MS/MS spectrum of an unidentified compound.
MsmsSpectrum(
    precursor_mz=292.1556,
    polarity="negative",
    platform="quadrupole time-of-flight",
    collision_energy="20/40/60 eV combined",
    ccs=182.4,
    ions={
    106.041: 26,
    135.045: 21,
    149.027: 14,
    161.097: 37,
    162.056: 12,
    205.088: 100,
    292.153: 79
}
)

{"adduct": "[M-H]-", "formula": "C16H23NO4", "groups": "amide; alcohol; benzene ring", "smiles": "CC(CO)(CO)NC(=O)c1cccc(OC2CCCC2)c1"}
